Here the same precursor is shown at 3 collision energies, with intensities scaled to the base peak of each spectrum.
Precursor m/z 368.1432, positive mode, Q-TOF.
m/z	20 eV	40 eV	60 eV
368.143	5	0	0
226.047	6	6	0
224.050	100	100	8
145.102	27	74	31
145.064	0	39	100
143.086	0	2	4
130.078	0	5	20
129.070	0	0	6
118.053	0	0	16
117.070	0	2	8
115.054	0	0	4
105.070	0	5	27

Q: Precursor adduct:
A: [M+H]+
Q: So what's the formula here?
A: C20H21N3O2S
Q: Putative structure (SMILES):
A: Cc1ccc2c(c1)C(Nc1ncnc3ccc(S(C)(=O)=O)cc13)CCC2
